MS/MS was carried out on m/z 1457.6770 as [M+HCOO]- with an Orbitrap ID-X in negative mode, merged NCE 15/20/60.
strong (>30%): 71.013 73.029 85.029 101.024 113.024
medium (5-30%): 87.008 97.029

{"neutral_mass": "1412.6824", "formula": "C66H108O32", "rdbe": "13", "class": "Lipids and lipid-like molecules > Prenol lipids > Terpene glycosides", "smiles": "CC1OC(OC2C(CO)OC(OCC3OC(OC(=O)C45CCC(C)(C)CC4C4=CCC6C7(C)CCC(OC8OC(CO)C(O)C(OC9OC(CO)C(O)C(O)C9O)C8O)C(C)(C)C7CCC6(C)C4(C)CC5)C(O)C(O)C3O)C(O)C2O)C(O)C(O)C1OC1OC(CO)C(O)C(O)C1O"}
